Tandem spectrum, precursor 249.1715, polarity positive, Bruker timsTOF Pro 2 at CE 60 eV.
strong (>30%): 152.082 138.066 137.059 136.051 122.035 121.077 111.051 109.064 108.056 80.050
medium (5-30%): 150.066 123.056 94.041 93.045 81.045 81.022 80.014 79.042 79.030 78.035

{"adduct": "[M+H]+", "formula": "C13H20N4O", "smiles": "COc1ccc(N2CCN(CC3CC3)CC2)nn1", "name": "3-[4-(cyclopropylmethyl)piperazin-1-yl]-6-methoxypyridazine"}
